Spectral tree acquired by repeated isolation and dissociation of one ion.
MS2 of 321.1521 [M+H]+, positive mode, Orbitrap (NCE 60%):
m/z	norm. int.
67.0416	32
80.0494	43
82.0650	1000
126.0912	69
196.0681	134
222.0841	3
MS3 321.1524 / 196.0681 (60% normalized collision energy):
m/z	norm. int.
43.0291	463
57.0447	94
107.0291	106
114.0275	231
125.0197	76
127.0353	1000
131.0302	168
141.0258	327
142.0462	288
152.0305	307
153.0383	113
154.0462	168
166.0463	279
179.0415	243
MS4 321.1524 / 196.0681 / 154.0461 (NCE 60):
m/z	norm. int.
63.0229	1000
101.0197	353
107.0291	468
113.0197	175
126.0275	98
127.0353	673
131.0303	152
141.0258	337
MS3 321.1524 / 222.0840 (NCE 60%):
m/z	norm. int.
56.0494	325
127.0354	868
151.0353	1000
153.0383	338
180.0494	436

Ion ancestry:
C16H19F2N4O+, minus C7H11NO gives C9H8F2N3+, minus CH2N2 gives C8H6F2N+
C16H19F2N4O+, minus C5H9NO gives C11H10F2N3+
- State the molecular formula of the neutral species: C16H18F2N4O
- What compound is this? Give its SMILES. O=C(CCC1CCNC1)Nc1cc(-c2cc(F)cc(F)c2)[nH]n1
